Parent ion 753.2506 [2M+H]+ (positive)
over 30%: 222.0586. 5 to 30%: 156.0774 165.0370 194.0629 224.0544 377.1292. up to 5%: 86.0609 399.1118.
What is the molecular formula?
C17H20N4O4S
Annotation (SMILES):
O=C(NCC(=O)N1CCOCC1c1ncon1)c1cc2c(s1)CCCC2
Instrument:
Bruker timsTOF Pro 2
Energy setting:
40 eV
CCS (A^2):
262.8
